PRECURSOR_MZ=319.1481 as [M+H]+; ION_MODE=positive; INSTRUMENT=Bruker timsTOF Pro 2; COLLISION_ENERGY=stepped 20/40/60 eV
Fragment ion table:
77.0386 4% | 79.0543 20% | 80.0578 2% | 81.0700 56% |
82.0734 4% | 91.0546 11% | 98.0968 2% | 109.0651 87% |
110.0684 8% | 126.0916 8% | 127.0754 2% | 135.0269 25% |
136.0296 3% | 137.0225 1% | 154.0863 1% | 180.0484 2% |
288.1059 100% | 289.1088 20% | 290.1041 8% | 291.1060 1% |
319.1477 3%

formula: C17H22N2O2S
smiles: CNC(=O)C1CCCCC1NC(=O)C1CSc2ccccc21
